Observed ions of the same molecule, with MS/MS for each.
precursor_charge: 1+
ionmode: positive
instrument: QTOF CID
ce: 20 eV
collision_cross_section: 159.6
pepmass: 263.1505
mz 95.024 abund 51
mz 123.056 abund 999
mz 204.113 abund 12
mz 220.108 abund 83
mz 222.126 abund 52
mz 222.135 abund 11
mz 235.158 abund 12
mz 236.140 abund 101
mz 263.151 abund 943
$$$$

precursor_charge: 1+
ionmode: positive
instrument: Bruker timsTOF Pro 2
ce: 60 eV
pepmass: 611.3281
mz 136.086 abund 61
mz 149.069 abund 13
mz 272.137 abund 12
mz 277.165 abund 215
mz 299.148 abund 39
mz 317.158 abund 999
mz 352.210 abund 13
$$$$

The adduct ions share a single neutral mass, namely 294.1694 from 263.1505 as [M+H-CH3OH]+, 294.1694 from 611.3281 as [2M+Na]+.
What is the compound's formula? C14H22N4O3. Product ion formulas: from the [M+H-CH3OH]+ precursor, 236.140 C12H18N3O2+, 222.126 C11H16N3O2+, 220.108 C11H14N3O2+, 123.056 C6H7N2O+, 95.024 C4H3N2O+. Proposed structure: CCn1cc(C(=O)N2CCCC2(COC)C(=O)NC)cn1.
